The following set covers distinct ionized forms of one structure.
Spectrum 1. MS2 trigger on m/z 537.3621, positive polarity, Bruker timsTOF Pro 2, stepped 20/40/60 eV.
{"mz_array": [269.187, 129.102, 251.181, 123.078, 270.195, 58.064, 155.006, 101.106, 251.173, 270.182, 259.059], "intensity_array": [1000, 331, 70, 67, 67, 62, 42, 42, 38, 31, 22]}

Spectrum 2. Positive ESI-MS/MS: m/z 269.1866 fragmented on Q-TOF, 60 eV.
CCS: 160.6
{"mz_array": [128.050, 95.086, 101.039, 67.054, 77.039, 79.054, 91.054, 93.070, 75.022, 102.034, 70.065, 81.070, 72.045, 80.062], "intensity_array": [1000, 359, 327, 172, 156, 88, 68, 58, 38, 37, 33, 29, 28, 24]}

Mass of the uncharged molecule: 268.1774 from 537.3621 as [2M+H]+, 268.1793 from 269.1866 as [M+H]+.
1. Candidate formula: C14H24N2O3
2. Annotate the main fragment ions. from the [2M+H]+ precursor, 269.187 C14H25N2O3+, 129.102 C6H13N2O+, 101.106 C5H13N2+, 58.064 C3H8N+
3. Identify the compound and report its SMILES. C1CCC(C(O)C(=O)N2CCCN(C)C(=O)C2)CC1
